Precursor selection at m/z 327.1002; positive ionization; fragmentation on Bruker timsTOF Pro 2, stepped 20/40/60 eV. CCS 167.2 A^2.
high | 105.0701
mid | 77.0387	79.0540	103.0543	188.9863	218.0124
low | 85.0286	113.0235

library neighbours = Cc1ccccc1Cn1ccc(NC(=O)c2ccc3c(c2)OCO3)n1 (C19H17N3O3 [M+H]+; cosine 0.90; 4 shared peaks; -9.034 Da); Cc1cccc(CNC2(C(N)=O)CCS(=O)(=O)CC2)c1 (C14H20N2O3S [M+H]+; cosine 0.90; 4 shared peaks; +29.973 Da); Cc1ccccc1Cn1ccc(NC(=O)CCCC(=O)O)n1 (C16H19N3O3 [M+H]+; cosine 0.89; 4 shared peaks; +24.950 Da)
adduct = [M+NH4]+
formula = C14H15NO5S
precursor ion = C14H19N2O5S+
fragments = 218.0124 C7H8NO5S+; 188.9863 C6H5O5S+; 113.0235 C5H5O3+; 105.0701 C8H9+; 103.0543 C8H7+; 79.0540 C6H7+; 77.0387 C6H5+
smiles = COC(=O)c1ccc(S(=O)(=O)NCc2ccccc2C)o1
